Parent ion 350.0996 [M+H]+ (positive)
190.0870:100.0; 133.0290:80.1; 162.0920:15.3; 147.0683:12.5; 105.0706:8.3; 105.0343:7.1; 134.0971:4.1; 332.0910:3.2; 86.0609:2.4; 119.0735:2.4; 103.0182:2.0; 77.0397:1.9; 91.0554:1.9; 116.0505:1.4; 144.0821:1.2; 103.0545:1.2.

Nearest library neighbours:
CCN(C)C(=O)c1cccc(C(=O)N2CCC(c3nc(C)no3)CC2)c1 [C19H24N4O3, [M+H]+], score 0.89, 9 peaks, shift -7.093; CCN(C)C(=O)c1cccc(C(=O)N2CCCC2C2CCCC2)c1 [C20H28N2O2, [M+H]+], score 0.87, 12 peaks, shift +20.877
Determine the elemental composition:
C16H19N3O2S2
Any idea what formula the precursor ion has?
C16H20N3O2S2+
Give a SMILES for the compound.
CCN(C)C(=O)c1cccc(C(=O)Nc2nc(C)c(SC)s2)c1
MS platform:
Bruker timsTOF Pro 2
Which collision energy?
40 eV
Collision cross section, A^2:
191.5
